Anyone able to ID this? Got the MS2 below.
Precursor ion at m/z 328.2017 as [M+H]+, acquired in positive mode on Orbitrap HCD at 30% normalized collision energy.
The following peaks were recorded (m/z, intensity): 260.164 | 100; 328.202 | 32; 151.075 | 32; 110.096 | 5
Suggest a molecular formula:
C19H25N3O2
Elucidated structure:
COc1cc(CN2C3CCC2CC(n2cccn2)C3)cc(OC)c1
